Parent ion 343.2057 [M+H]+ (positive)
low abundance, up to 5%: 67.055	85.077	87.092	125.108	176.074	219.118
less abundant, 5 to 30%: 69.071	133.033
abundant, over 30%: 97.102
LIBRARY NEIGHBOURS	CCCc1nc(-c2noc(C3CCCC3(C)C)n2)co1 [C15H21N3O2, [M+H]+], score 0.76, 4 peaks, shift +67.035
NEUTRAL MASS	342.1977
FORMULA	C17H30N2O3S
SMILES	CCC1(C(=O)N2CCN(C3CCS(=O)(=O)CC3)CC2)CCCC1
NAME	4-[4-(1-ethylcyclopentanecarbonyl)piperazin-1-yl]-1lambda6-thiane-1,1-dione
INSTRUMENT	Bruker timsTOF Pro 2
COLLISION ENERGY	60 eV
CCS	186.6
